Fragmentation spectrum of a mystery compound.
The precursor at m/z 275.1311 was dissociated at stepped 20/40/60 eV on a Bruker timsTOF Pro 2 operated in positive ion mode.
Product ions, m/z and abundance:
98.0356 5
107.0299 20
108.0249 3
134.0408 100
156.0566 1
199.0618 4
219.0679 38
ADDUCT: [M+H]+
NEUTRAL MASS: 274.1230
PRECURSOR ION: C14H16FN4O+
FRAGMENTS: 219.0679 C10H8FN4O+; 199.0618 C10H7N4O+; 134.0408 C8H5FN+; 107.0299 C7H4F+; 98.0356 C3H4N3O+
NEUTRAL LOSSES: C4H8 (butene) to 219.0679
FORMULA: C14H15FN4O
RDBE: 9
GROUPS: nitrile, benzene ring, aryl fluoride
SMILES: CC(C)(C)n1ncn(Cc2ccc(F)c(C#N)c2)c1=O
